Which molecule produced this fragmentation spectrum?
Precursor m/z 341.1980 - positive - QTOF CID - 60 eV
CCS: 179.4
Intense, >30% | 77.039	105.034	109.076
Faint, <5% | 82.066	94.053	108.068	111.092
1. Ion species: [M+H]+
2. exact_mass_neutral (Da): 340.1899
3. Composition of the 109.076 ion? C6H9N2+
4. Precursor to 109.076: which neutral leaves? C13H16N2O2
5. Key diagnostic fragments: 105.034 = benzoyl, 77.039 = phenyl
6. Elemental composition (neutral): C19H24N4O2
7. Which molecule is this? 1-benzoyl-N-[(3-ethyl-1H-pyrazol-5-yl)methyl]piperidine-4-carboxamide
8. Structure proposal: CCc1cc(CNC(=O)C2CCN(C(=O)c3ccccc3)CC2)[nH]n1
